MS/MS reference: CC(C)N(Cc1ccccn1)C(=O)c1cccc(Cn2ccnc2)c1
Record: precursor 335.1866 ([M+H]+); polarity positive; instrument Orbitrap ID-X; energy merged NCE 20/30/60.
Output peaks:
strong (>30%): 91.0539 119.0490 267.1495 335.1869
medium (5-30%): 65.0383 130.0648 185.0710 225.1025 293.1400
weak (<5%): 103.0538 104.0491 133.0760 156.0679 157.0756 249.1386
